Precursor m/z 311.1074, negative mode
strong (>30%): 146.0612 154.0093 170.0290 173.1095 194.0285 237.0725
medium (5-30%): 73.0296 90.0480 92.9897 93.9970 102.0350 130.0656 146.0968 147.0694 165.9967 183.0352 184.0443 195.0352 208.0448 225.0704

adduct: [M-H]-
candidate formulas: C14H17F5O2 (-0.6 ppm), C14H20N2O4S (+1.0 ppm), C13H23F2O2PS (+7.2 ppm), C11H24N2O4S2 (-9.8 ppm); 51 CHNOPSFCl formulas within 10 ppm
formula: C14H20N2O4S
smiles: CNS(=O)(=O)c1ccc(CN2CCCC2(C)C(=O)O)cc1
instrument: Bruker timsTOF Pro 2
collision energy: 40 eV
ccs: 176.1
